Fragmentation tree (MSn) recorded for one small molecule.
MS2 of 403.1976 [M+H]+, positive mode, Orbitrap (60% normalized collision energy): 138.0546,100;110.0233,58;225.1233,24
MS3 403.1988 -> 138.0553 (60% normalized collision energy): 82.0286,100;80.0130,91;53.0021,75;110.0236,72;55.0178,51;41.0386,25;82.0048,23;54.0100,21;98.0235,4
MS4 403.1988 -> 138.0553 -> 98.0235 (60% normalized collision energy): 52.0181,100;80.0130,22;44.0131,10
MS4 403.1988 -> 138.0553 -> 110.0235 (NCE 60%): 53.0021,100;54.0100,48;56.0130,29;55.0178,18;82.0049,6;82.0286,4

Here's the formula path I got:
C20H27N4O5+ -(C13H19N3O3)-> C7H8NO2+ -(C3H4)-> C4H4NO2+
C20H27N4O5+ -(C13H19N3O3)-> C7H8NO2+ -(C2H4)-> C5H4NO2+
FORMULA: C20H26N4O5
SMILES: Cc1cc(N2CC34C=CC(O3)C(C(=O)NCCCN3CCOCC3)C4C2=O)no1
